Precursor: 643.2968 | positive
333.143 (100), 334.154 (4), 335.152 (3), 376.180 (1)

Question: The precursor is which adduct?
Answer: [2M+Na]+
Question: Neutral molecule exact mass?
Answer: 310.1542
Question: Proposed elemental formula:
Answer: C16H18N6O
Question: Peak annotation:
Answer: 333.143 C16H18N6NaO+
Question: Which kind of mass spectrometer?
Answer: Bruker timsTOF Pro 2
Question: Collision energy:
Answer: 20 eV
Question: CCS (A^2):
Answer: 261.6
